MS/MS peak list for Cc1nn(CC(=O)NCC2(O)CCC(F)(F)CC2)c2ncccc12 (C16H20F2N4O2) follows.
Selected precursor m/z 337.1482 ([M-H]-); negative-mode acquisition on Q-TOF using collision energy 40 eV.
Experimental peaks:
dominant (> 30 %) at m/z 132.0570 [C7H6N3-]	144.0569 [C8H6N3-].
intermediate (5–30 %) at m/z 80.0513	93.0347 [C6H5O-]	94.0410	107.0553 [C4H7F2N-]	118.0426	134.0733	146.0704 [C8H8N3-].
minor (≤ 5 %) at m/z 107.0624.
CCS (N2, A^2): 178.8
